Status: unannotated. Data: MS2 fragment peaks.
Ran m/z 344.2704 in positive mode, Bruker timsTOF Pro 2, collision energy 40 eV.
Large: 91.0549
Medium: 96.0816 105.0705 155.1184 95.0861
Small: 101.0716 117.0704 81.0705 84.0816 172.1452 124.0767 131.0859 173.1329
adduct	[M+H]+
neutral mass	343.2624
precursor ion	C21H34N3O+
fragments	155.1184 C8H15N2O+; 105.0705 C8H9+; 96.0816 C6H10N+; 95.0861 C7H11+; 91.0549 C7H7+
diagnostic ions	91.0549 = benzyl/tropylium; 84.0816 = tetrahydropyridinium (piperidine type)
formula	C21H33N3O
rdbe	7
groups	amide; secondary amine; tertiary amine; benzene ring; piperidine
smiles	CNC(=O)CN1CCC(NC(c2ccccc2)C2CCCCC2)CC1
name	2-(4-{[cyclohexyl(phenyl)methyl]amino}piperidin-1-yl)-N-methylacetamide
